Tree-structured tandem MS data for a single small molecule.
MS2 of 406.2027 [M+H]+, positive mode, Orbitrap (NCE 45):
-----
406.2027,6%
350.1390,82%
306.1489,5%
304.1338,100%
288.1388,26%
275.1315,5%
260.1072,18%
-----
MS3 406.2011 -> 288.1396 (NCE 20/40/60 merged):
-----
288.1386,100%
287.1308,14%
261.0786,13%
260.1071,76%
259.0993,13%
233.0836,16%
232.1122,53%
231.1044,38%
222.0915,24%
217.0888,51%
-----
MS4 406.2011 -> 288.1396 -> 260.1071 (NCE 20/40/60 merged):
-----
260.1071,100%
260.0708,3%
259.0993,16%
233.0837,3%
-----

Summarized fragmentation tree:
C25H28NO4+ -(C5H10O3)-> C20H18NO+ -(C2H4)-> C18H14NO+
{"formula": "C25H27NO4", "smiles": "c12cc(-c3c(C(OC(C)(C)C)C(=O)O)c(C)nc4ccccc34)ccc1OCCC2"}
